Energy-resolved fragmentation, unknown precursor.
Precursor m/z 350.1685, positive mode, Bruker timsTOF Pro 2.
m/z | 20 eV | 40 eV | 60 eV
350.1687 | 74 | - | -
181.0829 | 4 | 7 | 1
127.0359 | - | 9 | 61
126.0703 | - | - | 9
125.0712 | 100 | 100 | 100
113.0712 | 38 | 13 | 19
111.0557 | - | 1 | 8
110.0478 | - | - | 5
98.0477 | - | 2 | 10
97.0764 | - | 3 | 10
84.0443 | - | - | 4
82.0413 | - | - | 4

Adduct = [M+H]+
Fragments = 127.0359 C7H5F2+, 125.0712 C6H9N2O+, 113.0712 C5H9N2O+, 98.0477 C4H6N2O+, 97.0764 C5H9N2+
Formula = C18H21F2N3O2
Smiles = COc1nn(C)cc1CNC(=O)C1(c2cc(F)cc(F)c2)CCCC1
